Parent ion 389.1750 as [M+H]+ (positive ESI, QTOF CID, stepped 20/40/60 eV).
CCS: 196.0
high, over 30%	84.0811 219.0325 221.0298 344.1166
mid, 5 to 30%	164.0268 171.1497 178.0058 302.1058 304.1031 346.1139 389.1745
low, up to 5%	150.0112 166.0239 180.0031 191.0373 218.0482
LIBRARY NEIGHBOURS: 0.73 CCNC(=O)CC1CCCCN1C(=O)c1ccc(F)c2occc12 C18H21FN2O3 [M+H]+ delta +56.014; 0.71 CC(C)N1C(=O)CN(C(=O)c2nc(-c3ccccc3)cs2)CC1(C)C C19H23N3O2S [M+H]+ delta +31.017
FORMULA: C20H25ClN4O2
FRAGMENTS: 344.1166 C18H19ClN3O2+, 219.0325 C11H8ClN2O+, 84.0811 C5H10N+
GROUPS: amide; benzene ring; piperidine; imidazole; aryl chloride
SMILES: CCNC(=O)CC1CCCCN1C(=O)c1nc(-c2cccc(Cl)c2)[nH]c1C
